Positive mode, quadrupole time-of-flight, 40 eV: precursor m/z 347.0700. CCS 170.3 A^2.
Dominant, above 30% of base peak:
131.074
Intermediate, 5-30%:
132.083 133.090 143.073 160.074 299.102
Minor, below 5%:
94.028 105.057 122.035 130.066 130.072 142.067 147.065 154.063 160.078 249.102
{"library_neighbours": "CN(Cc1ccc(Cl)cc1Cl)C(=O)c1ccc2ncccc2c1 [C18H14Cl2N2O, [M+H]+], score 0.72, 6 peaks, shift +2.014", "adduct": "[M+H-NH3]+", "formula": "C16H17N3O5S", "fragments": "160.074 C10H10NO+; 143.073 C10H9N+; 133.090 C9H11N+; 131.074 C9H9N+; 122.035 C7H6O2+; 94.028 C5H4NO+", "groups": "aniline nitrogen, nitro, sulfonamide, benzene ring", "smiles": "NS(=O)(=O)c1ccc2c(c1)CCN2CCOc1ccccc1[N+](=O)[O-]"}
